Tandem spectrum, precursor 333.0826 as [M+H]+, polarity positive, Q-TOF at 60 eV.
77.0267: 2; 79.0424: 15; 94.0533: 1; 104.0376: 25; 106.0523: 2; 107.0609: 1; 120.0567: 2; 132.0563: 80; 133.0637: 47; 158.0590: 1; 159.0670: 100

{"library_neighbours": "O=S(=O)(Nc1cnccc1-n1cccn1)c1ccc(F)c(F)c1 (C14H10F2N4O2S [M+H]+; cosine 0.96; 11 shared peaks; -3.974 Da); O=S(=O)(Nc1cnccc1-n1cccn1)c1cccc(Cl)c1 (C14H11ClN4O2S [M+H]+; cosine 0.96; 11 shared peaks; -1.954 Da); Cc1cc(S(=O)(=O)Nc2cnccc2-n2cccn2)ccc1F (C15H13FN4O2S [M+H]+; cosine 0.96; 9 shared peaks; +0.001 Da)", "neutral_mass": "332.0743", "candidate_formulas": "C10H16F4N4S2 (+0.2 ppm), C14H20O5S2 (+0.3 ppm), C15H13FN4O2S (+3.0 ppm), C18H15F2O2P (-7.4 ppm); 88 CHNOPSFCl formulas within 10 ppm", "formula": "C15H13FN4O2S", "precursor_ion": "C15H14FN4O2S+", "smiles": "Cc1ccc(S(=O)(=O)Nc2cnccc2-n2cccn2)c(F)c1", "name": "2-fluoro-4-methyl-N-[4-(1H-pyrazol-1-yl)pyridin-3-yl]benzene-1-sulfonamide"}
